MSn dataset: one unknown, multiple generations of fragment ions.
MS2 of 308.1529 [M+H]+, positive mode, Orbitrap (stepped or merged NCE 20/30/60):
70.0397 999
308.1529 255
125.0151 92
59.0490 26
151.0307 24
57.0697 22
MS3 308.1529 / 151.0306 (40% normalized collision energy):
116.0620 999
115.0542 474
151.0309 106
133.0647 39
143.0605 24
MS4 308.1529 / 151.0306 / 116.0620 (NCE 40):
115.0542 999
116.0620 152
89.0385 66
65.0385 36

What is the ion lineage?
C16H23ClN3O+, minus C7H15N3O gives C9H8Cl+, minus Cl gives C9H8+
Best-fit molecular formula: C16H22ClN3O. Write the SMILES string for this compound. c1(CCC(O)(Cn2cncn2)C(C)(C)C)ccc(Cl)cc1. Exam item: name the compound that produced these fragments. Tebuconazole.
